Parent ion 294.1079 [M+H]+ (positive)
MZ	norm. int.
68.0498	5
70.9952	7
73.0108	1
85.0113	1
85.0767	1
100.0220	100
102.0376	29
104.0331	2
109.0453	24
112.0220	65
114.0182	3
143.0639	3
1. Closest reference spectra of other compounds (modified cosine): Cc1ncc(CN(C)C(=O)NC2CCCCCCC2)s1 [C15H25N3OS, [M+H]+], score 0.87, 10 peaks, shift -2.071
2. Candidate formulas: C10H19ClF3NO3 (+0.2 ppm), C9H11F4N7 (-2.0 ppm), C14H16FN3OS (+2.8 ppm), C8H18F3N3O3S (-5.0 ppm), C15H17FNO2P (+8.6 ppm); 35 CHNOPSFCl formulas within 10 ppm
3. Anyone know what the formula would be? C14H16FN3OS
4. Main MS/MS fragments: 143.0639 C6H11N2S+; 112.0220 C5H6NS+; 109.0453 C7H6F+; 100.0220 C4H6NS+
5. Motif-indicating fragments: 109.0453 = fluorobenzyl
6. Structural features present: urea; benzene ring; thiazole; aryl fluoride
7. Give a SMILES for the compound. Cc1ncc(CN(C)C(=O)NCc2ccccc2F)s1
8. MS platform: Bruker timsTOF Pro 2
9. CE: 40 eV
10. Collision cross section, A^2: 168.5
